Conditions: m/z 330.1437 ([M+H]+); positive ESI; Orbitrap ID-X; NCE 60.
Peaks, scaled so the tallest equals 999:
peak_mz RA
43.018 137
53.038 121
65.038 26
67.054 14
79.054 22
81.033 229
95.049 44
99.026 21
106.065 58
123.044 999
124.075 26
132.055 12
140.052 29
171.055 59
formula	C17H19N3O4
fragments	171.055 C10H7N2O+; 123.044 C7H7O2+; 106.065 C7H8N+; 95.049 C6H7O+; 81.033 C5H5O+; 53.038 C4H5+
rdbe	10
smiles	Cc1cc(C(=O)N2CCN(C(=O)c3ncccc3O)CC2)c(C)o1
